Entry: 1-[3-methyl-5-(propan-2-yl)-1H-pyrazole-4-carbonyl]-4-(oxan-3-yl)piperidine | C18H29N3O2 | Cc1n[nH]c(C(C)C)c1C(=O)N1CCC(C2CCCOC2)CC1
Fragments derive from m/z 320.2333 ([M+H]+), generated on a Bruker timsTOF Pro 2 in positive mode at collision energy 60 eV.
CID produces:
ions <- data.frame(mz = c(170.1546, 151.0873, 136.0633, 135.0558, 123.0921, 123.0559, 109.0399, 95.0607, 91.0547, 83.0604, 79.0544, 77.0389),
  RelativeIntensity = c(19, 100, 29, 22, 33, 44, 72, 25, 22, 24, 28, 26))
Collision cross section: 188.5
